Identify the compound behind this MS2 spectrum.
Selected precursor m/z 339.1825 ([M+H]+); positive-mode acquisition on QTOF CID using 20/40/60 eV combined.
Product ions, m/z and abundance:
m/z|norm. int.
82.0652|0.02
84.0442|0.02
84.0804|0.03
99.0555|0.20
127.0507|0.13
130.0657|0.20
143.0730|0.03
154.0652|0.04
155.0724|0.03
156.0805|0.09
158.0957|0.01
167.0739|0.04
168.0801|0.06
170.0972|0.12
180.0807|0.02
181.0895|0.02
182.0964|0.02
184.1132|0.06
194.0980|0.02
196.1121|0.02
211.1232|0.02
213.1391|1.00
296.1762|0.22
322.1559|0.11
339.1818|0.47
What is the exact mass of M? 338.1743
What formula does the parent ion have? C19H23N4O2+
Peak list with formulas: 296.1762 C18H22N3O+, 213.1391 C14H17N2+, 130.0657 C9H8N+
Can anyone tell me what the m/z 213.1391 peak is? C14H17N2+
What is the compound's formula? C19H22N4O2
functional_groups: amide, urea, benzene ring, pyridine, piperidine
Top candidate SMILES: NC(=O)NC1(C(=O)N2CCC(c3ccnc4ccccc34)CC2)CC1
